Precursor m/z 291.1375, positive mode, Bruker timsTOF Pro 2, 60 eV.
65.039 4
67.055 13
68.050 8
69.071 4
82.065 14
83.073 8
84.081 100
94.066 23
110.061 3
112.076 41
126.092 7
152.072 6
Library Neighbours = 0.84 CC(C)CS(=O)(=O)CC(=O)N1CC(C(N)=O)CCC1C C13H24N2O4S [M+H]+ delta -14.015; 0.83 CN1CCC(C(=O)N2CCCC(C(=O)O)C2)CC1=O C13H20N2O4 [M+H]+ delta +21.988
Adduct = [M+H]+
Neutral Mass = 290.1300
Candidate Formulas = C12H22N2O4S (+0.7 ppm), C14H24Cl2N2 (-4.9 ppm), C14H23ClO4 (+6.0 ppm), C18H17F3 (+6.9 ppm), C10H19FN6OS (-7.9 ppm); 29 CHNOPSFCl formulas within 10 ppm
Formula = C12H22N2O4S
Fragments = 112.076 C6H10NO+; 94.066 C6H8N+; 84.081 C5H10N+
Smiles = CC(C)CS(=O)(=O)CC(=O)N1CCCC(C(N)=O)C1
